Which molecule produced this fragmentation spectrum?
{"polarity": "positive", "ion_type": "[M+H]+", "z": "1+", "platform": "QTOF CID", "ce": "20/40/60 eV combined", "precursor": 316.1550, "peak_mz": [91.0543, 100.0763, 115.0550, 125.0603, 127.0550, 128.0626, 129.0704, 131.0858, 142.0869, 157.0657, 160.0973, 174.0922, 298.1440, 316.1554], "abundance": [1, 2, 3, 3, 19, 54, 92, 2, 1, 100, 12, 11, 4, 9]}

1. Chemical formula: C18H21NO4
2. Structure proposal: O=C(O)CC1(NC(=O)C2C3Cc4ccccc4C32)CCOCC1
3. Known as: 2-(4-{1H,1aH,6H,6aH-cyclopropa[a]indene-1-amido}oxan-4-yl)acetic acid
